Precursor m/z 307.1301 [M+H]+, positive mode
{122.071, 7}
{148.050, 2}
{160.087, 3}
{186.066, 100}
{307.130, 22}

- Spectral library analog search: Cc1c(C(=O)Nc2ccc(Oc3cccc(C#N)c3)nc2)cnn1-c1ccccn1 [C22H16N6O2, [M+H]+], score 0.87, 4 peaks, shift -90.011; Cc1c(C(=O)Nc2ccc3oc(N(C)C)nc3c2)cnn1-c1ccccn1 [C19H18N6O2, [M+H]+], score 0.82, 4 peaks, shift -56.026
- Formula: C16H14N6O
- Peak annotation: 186.066 C10H8N3O+, 122.071 C6H8N3+
- Deduced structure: Nc1c(C(=O)NN=Cc2cccnc2)cnn1-c1ccccc1
- Proper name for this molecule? 5-amino-1-phenyl-N'-(3-pyridinylmethylene)-1H-pyrazole-4-carbohydrazide
- Which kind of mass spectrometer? Orbitrap ID-X
- Which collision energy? NCE 20
